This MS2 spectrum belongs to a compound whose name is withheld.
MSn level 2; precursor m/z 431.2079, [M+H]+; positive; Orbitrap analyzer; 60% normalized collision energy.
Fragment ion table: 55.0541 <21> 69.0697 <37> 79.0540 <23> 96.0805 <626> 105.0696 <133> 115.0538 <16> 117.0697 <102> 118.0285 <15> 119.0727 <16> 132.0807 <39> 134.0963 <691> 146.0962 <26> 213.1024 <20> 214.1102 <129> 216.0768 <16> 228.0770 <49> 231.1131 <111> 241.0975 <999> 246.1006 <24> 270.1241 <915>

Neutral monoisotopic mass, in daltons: 430.2005. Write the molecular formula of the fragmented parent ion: C25H27N4O3+. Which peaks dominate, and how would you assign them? 270.1241 C15H16N3O2+, 241.0975 C14H13N2O2+, 134.0963 C9H12N+. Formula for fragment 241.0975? C14H13N2O2+. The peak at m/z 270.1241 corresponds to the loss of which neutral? C10H11NO. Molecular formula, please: C25H26N4O3. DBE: 15. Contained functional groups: amide; benzene ring; pyrimidine. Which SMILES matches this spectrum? O=C(NCC(=O)N1CCc2ccccc2C1)c1ccc2c(=O)n3c(nc2c1)CCCCC3.
